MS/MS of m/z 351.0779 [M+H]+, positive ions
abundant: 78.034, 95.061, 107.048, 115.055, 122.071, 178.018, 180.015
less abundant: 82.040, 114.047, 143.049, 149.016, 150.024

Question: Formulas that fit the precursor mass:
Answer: C16H16Cl2N4O (+1.4 ppm), C12H21Cl2FO6 (+2.0 ppm), C12H24Cl2O5S (-4.4 ppm), C11H18ClF3N2O3S (+7.8 ppm), C15H7FN8O2 (+8.6 ppm); 130 CHNOPSFCl formulas within 10 ppm
Question: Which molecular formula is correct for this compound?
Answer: C16H16Cl2N4O
Question: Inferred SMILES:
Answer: O=C(NC1(c2nnc[nH]2)CCC1)C1CC1c1ccc(Cl)c(Cl)c1
Question: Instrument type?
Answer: Bruker timsTOF Pro 2
Question: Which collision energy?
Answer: 60 eV
Question: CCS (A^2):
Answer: 189.9
